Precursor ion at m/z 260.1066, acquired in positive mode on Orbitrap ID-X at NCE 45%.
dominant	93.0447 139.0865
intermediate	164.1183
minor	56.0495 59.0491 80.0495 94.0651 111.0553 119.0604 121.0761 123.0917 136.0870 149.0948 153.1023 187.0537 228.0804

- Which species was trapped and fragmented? [M+H]+
- Uncharged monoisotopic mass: 259.0991
- Determine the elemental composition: C10H17N3O3S
- Which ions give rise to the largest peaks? 153.1023 C8H13N2O+; 139.0865 C7H11N2O+; 93.0447 C5H5N2+
- Going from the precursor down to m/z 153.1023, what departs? C2H5NO2S
- 2D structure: CCNS(=O)(=O)c1cc(NCCOC)ccn1
